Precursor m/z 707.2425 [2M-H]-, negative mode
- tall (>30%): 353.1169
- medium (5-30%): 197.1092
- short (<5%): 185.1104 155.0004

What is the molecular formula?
C19H19ClN4O
In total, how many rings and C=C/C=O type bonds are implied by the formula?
12
Enter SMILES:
O=C(c1ccc(Cl)cn1)N1CCC(Cc2nc3ccccc3[nH]2)CC1
Instrument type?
Bruker timsTOF Pro 2
Which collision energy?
stepped 20/40/60 eV
CCS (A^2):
258.9
